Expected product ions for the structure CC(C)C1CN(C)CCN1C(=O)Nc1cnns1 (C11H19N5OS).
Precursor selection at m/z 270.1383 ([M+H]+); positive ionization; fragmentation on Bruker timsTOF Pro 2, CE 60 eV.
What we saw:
67.042 3 C4H5N+
70.029 19 C3H4NO+
71.991 54
82.066 7 C5H8N+
84.081 16 C5H10N+
85.077 6 C4H9N2+
85.970 33
87.092 6 C4H11N2+
89.039 2
96.080 6 C6H10N+
98.084 16 C5H10N2+
98.097 7 C6H12N+
99.093 5 C5H11N2+
100.112 16 C6H14N+
102.036 4
111.091 3 C6H11N2+
113.072 87 C5H9N2O+
127.087 8 C6H11N2O+
127.992 100 C3H2N3OS+
143.152 3
